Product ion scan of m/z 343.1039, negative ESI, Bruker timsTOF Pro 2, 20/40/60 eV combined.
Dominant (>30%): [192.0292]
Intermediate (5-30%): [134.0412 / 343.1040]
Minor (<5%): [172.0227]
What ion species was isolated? [M-H]-. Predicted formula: C17H17FN4OS. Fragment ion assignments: 192.0292 C10H7FNS-; 172.0227 C10H6NS-. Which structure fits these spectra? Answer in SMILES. Cn1nccc1CCNC(=O)c1cnc(Cc2ccccc2F)s1.
